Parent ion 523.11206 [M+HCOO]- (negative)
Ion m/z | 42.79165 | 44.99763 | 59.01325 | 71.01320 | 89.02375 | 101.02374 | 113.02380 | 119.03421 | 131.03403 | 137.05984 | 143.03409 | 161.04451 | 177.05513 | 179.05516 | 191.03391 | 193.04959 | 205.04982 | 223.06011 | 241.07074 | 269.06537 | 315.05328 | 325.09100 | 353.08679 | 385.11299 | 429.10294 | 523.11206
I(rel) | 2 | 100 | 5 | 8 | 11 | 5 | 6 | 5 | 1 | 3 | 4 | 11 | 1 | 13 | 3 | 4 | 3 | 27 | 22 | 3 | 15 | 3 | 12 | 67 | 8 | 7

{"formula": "C19H26O12S", "fragments": "385.11299 C17H21O10-; 315.05328 C13H15O7S-; 241.07074 C11H13O6-; 223.06011 C11H11O5-; 44.99763 CHO2-", "diagnostic_ions": "113.02380 = hexuronic-acid or hexose ring fragment", "rdbe": "7", "class": "Prenol lipids", "np_class": "Terpenoids; Monoterpenoids; Iridoids monoterpenoids", "smiles": "COC(=O)C1=COC(OC2OC(CO)C(O)C(O)C2O)C2C(COC(=O)SC)=CC(O)C12", "name": "Paederosidic acid methyl ester", "instrument": "Orbitrap ID-X", "collision_energy": "20% (normalized)"}
